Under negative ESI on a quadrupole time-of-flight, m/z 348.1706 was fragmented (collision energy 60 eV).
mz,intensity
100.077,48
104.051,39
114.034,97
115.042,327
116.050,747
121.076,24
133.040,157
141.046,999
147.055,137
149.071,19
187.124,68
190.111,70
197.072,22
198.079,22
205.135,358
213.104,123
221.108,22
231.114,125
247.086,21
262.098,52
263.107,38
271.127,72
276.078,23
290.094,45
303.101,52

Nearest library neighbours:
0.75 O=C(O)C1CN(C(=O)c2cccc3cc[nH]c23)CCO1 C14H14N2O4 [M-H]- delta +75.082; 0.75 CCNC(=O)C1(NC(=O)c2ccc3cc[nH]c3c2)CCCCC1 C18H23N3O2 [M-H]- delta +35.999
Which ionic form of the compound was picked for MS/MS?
[M-H]-
Formulas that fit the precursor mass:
C15H28ClN3O4 (+3.0 ppm), C21H23N3O2 (-3.3 ppm), C14H25F2N5OS (+8.8 ppm); 37 CHNOPSFCl formulas within 10 ppm
Molecular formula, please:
C21H23N3O2
Assigned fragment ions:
231.114 C13H15N2O2-; 213.104 C13H13N2O-; 205.135 C12H17N2O-; 147.055 C8H7N2O-; 141.046 C9H5N2-; 116.050 C8H6N-; 115.042 C8H5N-; 114.034 C8H4N-
SMILES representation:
Cc1ccc(NC(=O)c2cccc3cc[nH]c23)cc1NC(=O)C(C)(C)C
